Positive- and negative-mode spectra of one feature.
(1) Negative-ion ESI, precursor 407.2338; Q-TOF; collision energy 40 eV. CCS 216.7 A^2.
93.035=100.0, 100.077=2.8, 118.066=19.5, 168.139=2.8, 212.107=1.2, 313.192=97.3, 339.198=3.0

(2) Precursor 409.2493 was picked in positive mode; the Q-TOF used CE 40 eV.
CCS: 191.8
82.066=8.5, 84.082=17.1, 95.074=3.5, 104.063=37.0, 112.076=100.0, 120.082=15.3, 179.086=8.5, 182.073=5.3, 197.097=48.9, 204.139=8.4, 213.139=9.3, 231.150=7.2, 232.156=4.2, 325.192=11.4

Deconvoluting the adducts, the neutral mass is 408.2411 from 407.2338 as [M-H]-, 408.2420 from 409.2493 as [M+H]+.
formula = C25H32N2O3
fragments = from the [M-H]- precursor, 313.192 C19H25N2O2-; 118.066 C8H8N-; 93.035 C6H5O-
smiles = CC(C)(C)C(=O)N1CCC(C(=O)NCc2ccc(COc3ccccc3)cc2)CC1
name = 1-(2,2-dimethylpropanoyl)-N-{[4-(phenoxymethyl)phenyl]methyl}piperidine-4-carboxamide
